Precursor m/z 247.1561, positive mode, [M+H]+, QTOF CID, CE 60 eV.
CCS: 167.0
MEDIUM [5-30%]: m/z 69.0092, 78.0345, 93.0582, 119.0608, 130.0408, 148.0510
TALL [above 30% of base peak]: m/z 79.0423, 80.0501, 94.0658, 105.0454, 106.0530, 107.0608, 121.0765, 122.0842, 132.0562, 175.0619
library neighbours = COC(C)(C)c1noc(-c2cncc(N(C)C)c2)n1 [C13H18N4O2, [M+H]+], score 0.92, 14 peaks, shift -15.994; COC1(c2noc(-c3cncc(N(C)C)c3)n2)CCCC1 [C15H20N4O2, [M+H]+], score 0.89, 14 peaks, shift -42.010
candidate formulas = C13H18N4O (+3.1 ppm), C11H23N2O2P (-3.6 ppm), C13H26S2 (+5.0 ppm); 7 CHNOPSFCl formulas within 10 ppm
formula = C13H18N4O
precursor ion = C13H19N4O+
fragments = 175.0619 C8H7N4O+, 122.0842 C7H10N2+, 121.0765 C7H9N2+, 107.0608 C6H7N2+, 106.0530 C6H6N2+, 105.0454 C6H5N2+, 80.0501 C5H6N+, 79.0423 C5H5N+
smiles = CN(C)c1cncc(-c2nc(C(C)(C)C)no2)c1
name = 5-(3-tert-butyl-1,2,4-oxadiazol-5-yl)-N,N-dimethylpyridin-3-amine
